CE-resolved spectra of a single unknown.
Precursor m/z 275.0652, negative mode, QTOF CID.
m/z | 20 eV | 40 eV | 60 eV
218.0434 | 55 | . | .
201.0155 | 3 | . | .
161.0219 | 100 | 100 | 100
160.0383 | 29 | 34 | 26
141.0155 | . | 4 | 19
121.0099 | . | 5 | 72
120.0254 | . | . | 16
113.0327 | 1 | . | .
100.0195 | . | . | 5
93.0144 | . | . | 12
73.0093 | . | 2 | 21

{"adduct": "[M-H]-", "fragments": "218.0434 C9H7F3NO2-, 161.0219 C7H4F3O-, 141.0155 C7H3F2O-, 121.0099 C7H2FO-", "formula": "C11H11F3N2O3", "smiles": "CNC(=O)NC(=O)COc1cccc(C(F)(F)F)c1"}
